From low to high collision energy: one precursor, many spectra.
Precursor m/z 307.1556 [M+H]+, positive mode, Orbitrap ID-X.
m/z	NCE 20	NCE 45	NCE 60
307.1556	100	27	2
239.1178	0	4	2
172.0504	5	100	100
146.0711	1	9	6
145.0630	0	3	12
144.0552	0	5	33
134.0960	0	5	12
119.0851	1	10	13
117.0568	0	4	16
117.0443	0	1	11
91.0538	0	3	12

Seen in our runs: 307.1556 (C18H19N4O+) tops the low-energy scan, 172.0504 (C9H6N3O+) tops the high-energy scan.
formula: C18H18N4O
smiles: Cc1cc(C)c(NC(=O)c2ccc(-n3cccn3)nc2)c(C)c1
